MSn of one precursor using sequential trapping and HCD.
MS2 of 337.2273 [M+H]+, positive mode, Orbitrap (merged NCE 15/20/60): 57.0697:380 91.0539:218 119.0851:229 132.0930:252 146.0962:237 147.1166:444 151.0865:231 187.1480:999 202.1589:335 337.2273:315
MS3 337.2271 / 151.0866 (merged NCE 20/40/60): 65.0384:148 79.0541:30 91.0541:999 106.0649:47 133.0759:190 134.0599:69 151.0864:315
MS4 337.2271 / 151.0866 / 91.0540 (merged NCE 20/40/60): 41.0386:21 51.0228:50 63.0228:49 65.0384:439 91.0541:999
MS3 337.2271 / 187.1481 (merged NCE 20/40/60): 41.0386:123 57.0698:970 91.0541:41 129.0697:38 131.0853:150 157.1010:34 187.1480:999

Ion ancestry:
C22H29N2O+, minus C8H10N2O gives C14H19+
{"formula": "C22H28N2O", "smiles": "CC(C=NNC(=O)Cc1ccccc1)Cc1ccc(C(C)(C)C)cc1"}
